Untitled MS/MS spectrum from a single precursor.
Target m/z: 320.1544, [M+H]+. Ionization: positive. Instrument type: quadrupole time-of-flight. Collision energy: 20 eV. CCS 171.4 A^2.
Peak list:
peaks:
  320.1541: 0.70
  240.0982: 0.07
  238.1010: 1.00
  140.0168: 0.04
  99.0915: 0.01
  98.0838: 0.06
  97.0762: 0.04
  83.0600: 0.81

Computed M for [M+H]+: 320.1544 - 1.0073 = 319.1471
Accurate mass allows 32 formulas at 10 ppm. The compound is C15H21N5OS (+1.4 ppm, 8 rings plus double bonds).
Here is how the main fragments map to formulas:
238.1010 C11H16N3OS+, loss of C4H6N2
140.0168 C6H6NOS+, loss of C9H16N4
98.0838 C5H10N2+, loss of C10H12N3OS
97.0762 C5H9N2+, loss of C10H13N3OS
83.0600 C4H7N2+, loss of C11H15N3OS
Which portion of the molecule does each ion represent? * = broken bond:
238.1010 *C1CN(C(=O)c2scnc2CC)CCN1C
140.0168 *C(=O)c1scnc1CC
98.0838 *C1CN(*)CCN1C
97.0762 *C1CN(*)CCN1C
What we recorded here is 4-(4-ethyl-1,3-thiazole-5-carbonyl)-1-methyl-2-(1-methyl-1H-imidazol-2-yl)piperazine, with formula C15H21N5OS and SMILES CCc1ncsc1C(=O)N1CCN(C)C(c2nccn2C)C1.
